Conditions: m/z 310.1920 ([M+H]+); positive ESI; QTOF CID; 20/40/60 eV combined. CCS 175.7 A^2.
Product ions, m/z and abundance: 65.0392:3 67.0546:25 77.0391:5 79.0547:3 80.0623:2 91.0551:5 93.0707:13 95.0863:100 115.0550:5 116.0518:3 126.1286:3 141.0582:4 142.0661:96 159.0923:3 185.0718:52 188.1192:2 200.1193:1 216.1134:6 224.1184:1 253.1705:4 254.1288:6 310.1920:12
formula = C19H23N3O
smiles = c1(CNC(=O)N(C)C(C2CC2)C2CC2)cccc2cccnc12
